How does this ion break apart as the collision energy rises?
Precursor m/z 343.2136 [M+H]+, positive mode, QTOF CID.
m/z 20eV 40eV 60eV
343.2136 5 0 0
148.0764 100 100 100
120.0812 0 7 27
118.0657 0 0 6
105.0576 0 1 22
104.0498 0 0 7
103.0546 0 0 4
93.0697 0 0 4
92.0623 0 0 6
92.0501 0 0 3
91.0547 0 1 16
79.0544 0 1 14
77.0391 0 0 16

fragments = 148.0764 C9H10NO+, 120.0812 C8H10N+, 105.0576 C7H7N+, 91.0547 C7H7+, 79.0544 C6H7+, 77.0391 C6H5+
formula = C19H26N4O2
smiles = Cc1cc(CN2CCCN(C(=O)c3ccc(N(C)C)cc3)CC2)no1
